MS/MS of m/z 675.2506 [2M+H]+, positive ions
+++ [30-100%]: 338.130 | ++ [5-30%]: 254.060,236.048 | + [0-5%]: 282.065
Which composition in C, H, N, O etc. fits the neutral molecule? C14H19N5O3S
Please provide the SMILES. CC(C)(C)S(=O)(=O)CCNC(=O)c1cccc(-n2cnnn2)c1
Which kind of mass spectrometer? Bruker timsTOF Pro 2
Which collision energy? 20 eV
Collision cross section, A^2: 248.6
